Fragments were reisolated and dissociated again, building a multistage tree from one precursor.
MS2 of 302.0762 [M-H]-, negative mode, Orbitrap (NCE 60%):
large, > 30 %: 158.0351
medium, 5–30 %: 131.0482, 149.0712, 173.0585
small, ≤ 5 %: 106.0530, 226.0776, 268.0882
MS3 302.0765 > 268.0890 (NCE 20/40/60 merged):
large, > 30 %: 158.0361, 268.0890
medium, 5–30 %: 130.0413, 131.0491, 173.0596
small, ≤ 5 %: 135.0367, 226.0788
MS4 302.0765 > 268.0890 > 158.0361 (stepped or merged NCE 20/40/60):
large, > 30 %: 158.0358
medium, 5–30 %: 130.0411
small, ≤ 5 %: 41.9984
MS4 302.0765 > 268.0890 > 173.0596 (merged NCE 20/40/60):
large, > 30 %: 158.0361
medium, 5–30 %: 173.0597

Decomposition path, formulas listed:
C15H13FN3OS- -(H2S)-> C15H11FN3O-
Determine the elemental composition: C15H14FN3OS. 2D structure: CC(=O)Nc1ccc(NC(=S)Nc2ccc(F)cc2)cc1.
